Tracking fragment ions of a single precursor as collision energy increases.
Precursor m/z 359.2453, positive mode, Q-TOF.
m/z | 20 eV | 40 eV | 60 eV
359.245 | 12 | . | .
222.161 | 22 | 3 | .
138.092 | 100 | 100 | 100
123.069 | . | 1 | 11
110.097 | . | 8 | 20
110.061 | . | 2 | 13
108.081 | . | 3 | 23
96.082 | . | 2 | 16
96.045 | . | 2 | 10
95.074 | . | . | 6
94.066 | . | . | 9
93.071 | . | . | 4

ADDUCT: [M+H]+
FRAGMENTS: 222.161 C12H20N3O+; 138.092 C8H12NO+; 110.097 C7H12N+; 110.061 C6H8NO+; 108.081 C7H10N+; 96.082 C6H10N+
FORMULA: C20H30N4O2
SMILES: C1C2CCCC2(c2nc(C(C)C)no2)CN1Cc1oc(C(C)C)nc1C
